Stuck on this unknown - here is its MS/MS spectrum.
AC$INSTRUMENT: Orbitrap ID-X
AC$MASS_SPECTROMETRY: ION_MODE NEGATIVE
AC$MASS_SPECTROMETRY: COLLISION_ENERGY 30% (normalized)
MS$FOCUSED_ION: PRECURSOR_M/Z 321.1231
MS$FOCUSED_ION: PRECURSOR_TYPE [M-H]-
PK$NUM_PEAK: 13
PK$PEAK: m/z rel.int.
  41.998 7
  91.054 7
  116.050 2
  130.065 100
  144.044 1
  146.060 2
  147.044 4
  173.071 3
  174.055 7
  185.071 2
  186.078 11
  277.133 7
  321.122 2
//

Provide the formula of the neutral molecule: C19H18N2O3. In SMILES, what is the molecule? c1cccc(CC(NC(=O)c2cc3ccccc3n2C)C(=O)O)c1. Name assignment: EiM08-36801.
